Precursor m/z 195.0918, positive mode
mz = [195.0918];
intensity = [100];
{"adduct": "[M+H]+", "formula": "C13H10N2", "instrument": "Orbitrap ID-X", "collision_energy": "20% (normalized)"}
